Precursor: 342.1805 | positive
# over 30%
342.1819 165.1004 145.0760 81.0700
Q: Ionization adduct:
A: [M+Na]+
Q: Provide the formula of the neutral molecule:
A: C17H25N3O3
Q: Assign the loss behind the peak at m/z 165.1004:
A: C10H11NO2
Q: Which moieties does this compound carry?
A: amide; methoxy; urea; benzene ring
Q: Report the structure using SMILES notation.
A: COCc1ccccc1CNC(=O)N1CCCN(C(C)=O)CC1
Q: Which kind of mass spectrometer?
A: Orbitrap ID-X
Q: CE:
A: 45% (normalized)
